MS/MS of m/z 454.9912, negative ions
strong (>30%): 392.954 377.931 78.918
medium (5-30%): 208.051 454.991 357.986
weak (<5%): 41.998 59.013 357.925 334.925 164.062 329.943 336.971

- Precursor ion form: [M-H]-
- Composition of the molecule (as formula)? C17H15BrClFN4O3
- Key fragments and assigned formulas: 392.954 C15H8BrClFN4O-, 329.943 C14H6BrClN3-, 41.998 CNO-
- Structure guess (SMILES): C(CO)ONC(=O)c1cc2c(ncn2C)c(F)c1Nc1ccc(Br)cc1Cl
- Which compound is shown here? Selumetinib
- Instrument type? Orbitrap ID-X
- Which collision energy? NCE 30%
